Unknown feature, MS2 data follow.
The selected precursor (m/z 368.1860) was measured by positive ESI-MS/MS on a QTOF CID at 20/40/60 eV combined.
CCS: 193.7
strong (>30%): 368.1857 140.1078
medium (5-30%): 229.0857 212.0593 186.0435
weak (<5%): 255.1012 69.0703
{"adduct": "[M+H]+", "neutral_mass": "367.1775", "precursor_ion": "C17H27ClN5O2+", "fragments": "229.0857 C9H14ClN4O+, 186.0435 C7H9ClN3O+, 140.1078 C8H14NO+", "formula": "C17H26ClN5O2", "rdbe": "7", "groups": "amide; methoxy; tertiary amine; piperazine; pyrimidine; aryl chloride", "smiles": "O=C(NCCN1CCN(c2nc(OC)ncc2Cl)CC1)C1CCCC1", "name": "N-{2-[4-(5-chloro-2-methoxypyrimidin-4-yl)piperazin-1-yl]ethyl}cyclopentanecarboxamide"}
